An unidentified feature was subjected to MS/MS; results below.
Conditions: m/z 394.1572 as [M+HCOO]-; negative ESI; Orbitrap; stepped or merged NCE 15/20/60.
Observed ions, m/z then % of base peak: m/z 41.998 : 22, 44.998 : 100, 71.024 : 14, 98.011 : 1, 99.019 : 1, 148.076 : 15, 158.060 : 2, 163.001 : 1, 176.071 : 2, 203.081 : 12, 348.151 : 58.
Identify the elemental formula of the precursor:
C19H22F2N3O4-
Which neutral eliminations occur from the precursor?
CH2O2 (formic acid from the adduct) to 348.151
Anyone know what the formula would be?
C18H21F2N3O2
Unsaturation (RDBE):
9
What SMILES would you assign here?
O=C(CCc1ccccc1)NCc1nc(C2CCC(F)(F)CC2)no1
